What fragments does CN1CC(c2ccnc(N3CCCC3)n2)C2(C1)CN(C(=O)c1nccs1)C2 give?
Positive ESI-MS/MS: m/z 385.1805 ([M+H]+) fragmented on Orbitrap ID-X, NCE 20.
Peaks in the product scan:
193.1333 ... 0.07
200.1185 ... 0.02
300.1820 ... 0.86
328.1225 ... 0.04
385.1801 ... 1.00
